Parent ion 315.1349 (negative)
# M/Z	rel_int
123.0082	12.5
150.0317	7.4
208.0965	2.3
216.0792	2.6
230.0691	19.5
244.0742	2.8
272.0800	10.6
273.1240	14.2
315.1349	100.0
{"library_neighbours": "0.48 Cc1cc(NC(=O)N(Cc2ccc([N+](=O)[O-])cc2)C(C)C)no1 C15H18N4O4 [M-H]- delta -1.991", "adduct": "[M-H]-", "neutral_mass": "316.1423", "candidate_formulas": "C17H20N2O4 (-0.4 ppm), C11H21N6O3P (+2.9 ppm), C12H23F3N2O2S (-3.3 ppm); 22 CHNOPSFCl formulas within 5 ppm", "formula": "C17H20N2O4", "smiles": "COc1cc(C(=O)NN=Cc2ccc(C)o2)ccc1OC(C)C", "name": "4-isopropoxy-3-methoxy-N'-[(5-methyl-2-furyl)methylene]benzohydrazide", "instrument": "Orbitrap ID-X", "collision_energy": "20% (normalized)"}
